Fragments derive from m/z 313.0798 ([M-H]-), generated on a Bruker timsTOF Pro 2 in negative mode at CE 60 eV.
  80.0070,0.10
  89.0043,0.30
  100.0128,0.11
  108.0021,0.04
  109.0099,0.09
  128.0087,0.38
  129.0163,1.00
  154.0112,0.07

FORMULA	C17H12F2N2O2
SMILES	n1ccc(CNC(=O)c2cc(F)c(O)c(F)c2)c2ccccc12
